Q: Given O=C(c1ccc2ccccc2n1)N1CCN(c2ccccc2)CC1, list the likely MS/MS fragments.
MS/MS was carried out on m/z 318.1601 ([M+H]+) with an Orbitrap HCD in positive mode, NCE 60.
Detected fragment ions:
>30% | 146.060 [C9H8NO+]
5-30% | 128.049 [C9H6N+],155.060 [C10H7N2+],195.092 [C13H11N2+],199.087 [C12H11N2O+]
<5% | 120.081 [C8H10N+],147.092 [C9H11N2+],168.081
